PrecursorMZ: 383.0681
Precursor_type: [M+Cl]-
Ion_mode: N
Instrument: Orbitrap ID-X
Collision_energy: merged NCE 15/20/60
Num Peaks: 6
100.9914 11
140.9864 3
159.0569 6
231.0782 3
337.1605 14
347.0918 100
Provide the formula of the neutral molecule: C16H17ClN4O3. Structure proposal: COCC(=O)N1CCc2cc(NC(=O)Cn3cc(Cl)cn3)ccc21.
